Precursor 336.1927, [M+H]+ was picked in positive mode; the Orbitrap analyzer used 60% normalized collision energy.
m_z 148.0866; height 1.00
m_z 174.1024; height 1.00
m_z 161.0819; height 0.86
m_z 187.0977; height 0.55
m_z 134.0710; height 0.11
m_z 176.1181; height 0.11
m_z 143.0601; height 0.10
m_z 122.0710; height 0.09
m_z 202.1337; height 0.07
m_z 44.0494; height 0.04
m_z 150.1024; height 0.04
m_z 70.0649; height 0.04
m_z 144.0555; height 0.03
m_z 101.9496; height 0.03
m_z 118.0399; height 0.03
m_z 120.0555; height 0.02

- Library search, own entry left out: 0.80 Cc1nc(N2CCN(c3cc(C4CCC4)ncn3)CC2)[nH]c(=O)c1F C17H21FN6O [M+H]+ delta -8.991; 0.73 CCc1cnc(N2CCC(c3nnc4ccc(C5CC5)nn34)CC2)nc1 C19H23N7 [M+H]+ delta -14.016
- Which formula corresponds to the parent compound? C18H21N7
- Deduced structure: c1nc(C2CCC2)cc(N2CCN(c3ncnc4cc[nH]c34)CC2)n1
